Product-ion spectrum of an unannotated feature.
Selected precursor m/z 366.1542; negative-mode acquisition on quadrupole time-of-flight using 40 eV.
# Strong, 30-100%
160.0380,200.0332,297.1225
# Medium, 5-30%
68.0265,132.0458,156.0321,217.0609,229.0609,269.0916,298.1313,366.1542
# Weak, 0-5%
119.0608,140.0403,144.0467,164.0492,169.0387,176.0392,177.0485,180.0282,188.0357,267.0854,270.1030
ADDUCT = [M-H]-
NEUTRAL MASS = 367.1620
PRECURSOR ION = C17H19F3N5O-
FORMULA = C17H20F3N5O
SMILES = O=C(CN1CCC(Cn2ccnn2)CC1)Nc1ccccc1C(F)(F)F
